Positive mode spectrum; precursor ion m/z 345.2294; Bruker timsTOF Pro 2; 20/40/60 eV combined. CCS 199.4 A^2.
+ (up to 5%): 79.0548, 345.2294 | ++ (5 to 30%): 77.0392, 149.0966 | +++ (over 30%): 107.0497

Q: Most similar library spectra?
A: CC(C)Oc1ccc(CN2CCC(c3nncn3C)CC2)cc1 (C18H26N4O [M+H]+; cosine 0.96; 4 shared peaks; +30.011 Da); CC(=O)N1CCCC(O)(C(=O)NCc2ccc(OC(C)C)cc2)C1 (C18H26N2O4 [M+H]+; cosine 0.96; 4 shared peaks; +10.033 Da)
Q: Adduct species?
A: [M+H]+
Q: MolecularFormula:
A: C19H28N4O2
Q: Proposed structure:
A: Cc1nnc(C2CC(O)C(CNCc3ccc(OC(C)C)cc3)C2)[nH]1
